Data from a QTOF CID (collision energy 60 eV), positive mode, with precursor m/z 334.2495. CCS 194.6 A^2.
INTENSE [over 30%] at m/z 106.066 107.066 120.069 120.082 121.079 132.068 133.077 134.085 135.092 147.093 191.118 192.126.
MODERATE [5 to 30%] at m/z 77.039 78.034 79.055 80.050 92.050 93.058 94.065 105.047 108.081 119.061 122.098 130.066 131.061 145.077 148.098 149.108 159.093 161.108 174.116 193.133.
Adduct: [M+H]+
Neutral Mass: 333.2416
Precursor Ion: C19H32N3O2+
Fragments: 147.093 C9H11N2+, 134.085 C8H10N2+, 133.077 C8H9N2+
Formula: C19H31N3O2
Rdbe: 6
Groups: secondary amine, aniline nitrogen, pyridine, morpholine
Smiles: CCOC1CC(NCc2ccc(N3CCOC(C)C3)nc2)C1(C)C
